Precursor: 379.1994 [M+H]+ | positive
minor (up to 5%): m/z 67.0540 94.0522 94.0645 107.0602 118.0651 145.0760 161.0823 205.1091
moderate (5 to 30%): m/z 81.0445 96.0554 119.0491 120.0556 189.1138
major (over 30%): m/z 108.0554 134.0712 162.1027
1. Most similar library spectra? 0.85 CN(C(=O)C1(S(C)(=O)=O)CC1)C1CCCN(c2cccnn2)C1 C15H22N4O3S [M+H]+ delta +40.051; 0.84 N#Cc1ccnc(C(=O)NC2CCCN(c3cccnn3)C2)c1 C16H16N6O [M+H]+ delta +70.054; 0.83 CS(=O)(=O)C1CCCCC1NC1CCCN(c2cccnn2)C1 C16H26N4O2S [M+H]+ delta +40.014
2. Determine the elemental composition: C19H22N8O
3. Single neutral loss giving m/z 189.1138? C9H10N4O
4. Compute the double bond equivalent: 13
5. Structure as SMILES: Cc1ccc(-c2nnn(CC(=O)NC3CCCN(c4cccnn4)C3)n2)cc1
6. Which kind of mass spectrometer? Orbitrap ID-X
7. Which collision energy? NCE 60
